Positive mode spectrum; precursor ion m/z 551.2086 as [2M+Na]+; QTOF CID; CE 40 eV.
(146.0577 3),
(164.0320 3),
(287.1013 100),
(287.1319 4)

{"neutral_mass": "264.1110", "formula": "C13H16N2O4", "groups": "carboxylic acid; amide; pyrrolidine", "smiles": "Cc1cc(CC(=O)N2C3CCC2C(C(=O)O)C3)no1", "name": "7-[2-(5-methyl-1,2-oxazol-3-yl)acetyl]-7-azabicyclo[2.2.1]heptane-2-carboxylic acid"}
